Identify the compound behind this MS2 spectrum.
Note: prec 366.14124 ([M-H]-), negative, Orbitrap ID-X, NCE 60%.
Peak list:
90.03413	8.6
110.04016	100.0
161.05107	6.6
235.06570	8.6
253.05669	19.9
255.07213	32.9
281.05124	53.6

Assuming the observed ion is [M-H]-, M is 366.14124 + 1.0073 = 367.1485 Da.
Accurate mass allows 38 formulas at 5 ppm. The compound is C21H19F2N3O (-3.0 ppm, 13 rings plus double bonds).
Which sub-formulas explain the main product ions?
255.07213 C15H9F2N2-, loss of C6H9NO
253.05669 C15H7F2N2-, loss of C6H11NO
235.06570 C15H8FN2-, loss of C6H10FNO
161.05107 C9H6FN2-, loss of C12H12FNO
110.04016 C6H5FN-, loss of C15H13FN2O
90.03413 C6H4N-, loss of C15H14F2N2O
Bond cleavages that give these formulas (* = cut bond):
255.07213 *c1cnc2ccc(F)cc2c1Nc1cccc(F)c1
253.05669 *c1cnc2ccc(F)cc2c1Nc1cccc(F)c1
161.05107 *Nc1c(*)cnc2ccc(F)cc12
110.04016 *Nc1cccc(F)c1
Result: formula C21H19F2N3O, SMILES O=C(c1cnc2ccc(F)cc2c1Nc1cccc(F)c1)N1CCCCC1
